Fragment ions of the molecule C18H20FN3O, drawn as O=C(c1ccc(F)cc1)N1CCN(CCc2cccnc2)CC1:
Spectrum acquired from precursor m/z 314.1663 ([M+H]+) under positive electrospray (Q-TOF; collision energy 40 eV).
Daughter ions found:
221.1088 5 C12H14FN2O+
166.0667 4 C9H9FNO+
123.0245 100 C7H4FO+
106.0655 5 C7H8N+
95.0296 14 C6H4F+
Ion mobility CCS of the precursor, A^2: 169.3
